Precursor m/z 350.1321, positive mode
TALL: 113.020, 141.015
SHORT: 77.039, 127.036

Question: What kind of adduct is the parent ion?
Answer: [M+H]+
Question: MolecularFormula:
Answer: C17H17F2N3O3
Question: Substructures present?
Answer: amide; methoxy; benzene ring; pyrrolidine; aryl fluoride
Question: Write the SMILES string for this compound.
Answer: COCc1nnc(C23CCC2CCN3C(=O)c2ccc(F)cc2F)o1
Question: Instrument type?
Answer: Bruker timsTOF Pro 2
Question: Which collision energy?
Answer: 60 eV
Question: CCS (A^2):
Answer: 178.0
